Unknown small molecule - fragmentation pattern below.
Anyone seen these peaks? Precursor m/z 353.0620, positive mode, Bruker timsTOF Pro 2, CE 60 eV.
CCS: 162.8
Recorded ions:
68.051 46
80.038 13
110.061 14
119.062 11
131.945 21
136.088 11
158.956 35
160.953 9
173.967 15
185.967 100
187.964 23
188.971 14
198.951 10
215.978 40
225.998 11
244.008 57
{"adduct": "[M+H]+", "formula": "C14H17BrN4O2", "rdbe": "8", "groups": "aniline nitrogen, pyrrolidine, pyrimidine, aryl bromide", "smiles": "Cc1noc(C)c1COC1CCN(c2ncncc2Br)C1"}
